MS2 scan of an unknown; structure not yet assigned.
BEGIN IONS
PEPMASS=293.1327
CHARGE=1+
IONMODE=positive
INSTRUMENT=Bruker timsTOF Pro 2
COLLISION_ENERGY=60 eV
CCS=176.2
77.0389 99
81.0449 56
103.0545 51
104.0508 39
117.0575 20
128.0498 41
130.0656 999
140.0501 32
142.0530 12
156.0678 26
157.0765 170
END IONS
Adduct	[M+H]+
Formula	C15H20N2O2S
Smiles	CC(C)CCS(=O)(=O)Cc1cnn(-c2ccccc2)c1
